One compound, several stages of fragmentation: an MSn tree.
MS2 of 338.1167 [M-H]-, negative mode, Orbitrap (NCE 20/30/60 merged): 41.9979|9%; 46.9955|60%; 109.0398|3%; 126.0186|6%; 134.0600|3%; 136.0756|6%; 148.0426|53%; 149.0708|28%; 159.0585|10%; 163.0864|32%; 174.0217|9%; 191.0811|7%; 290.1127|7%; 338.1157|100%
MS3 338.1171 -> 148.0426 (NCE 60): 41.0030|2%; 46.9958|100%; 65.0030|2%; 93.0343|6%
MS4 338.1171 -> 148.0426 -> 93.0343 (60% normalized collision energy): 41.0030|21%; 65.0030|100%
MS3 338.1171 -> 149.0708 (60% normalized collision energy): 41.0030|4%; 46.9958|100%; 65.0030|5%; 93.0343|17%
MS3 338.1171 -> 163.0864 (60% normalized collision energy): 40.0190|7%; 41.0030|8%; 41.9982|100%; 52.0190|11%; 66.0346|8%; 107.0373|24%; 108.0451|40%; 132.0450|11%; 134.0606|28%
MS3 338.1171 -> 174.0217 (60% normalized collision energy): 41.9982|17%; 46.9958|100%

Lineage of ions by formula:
C15H20N3O4S- -(C10H10N2O2)-> C5H10NO2S-
C15H20N3O4S- -(C6H9NO3S)-> C9H11N2O-
C15H20N3O4S- -(C9H12N2O)-> C6H8NO3S-
{"formula": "C15H21N3O4S", "smiles": "CSCCC(NC(=O)Cn1nc2c(cc1=O)CCCC2)C(=O)O"}
